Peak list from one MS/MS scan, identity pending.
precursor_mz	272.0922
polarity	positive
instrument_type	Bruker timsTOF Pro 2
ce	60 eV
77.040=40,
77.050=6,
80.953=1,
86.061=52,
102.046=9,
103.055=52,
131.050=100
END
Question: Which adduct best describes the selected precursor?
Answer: [M+H-NH3]+
Question: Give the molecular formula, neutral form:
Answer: C15H16N2O4
Question: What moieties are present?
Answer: amide, benzene ring, morpholine, furan
Question: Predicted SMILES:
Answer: NC(=O)C1COCCN1C(=O)Cc1coc2ccccc12
Question: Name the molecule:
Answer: 4-[2-(1-benzofuran-3-yl)acetyl]morpholine-3-carboxamide
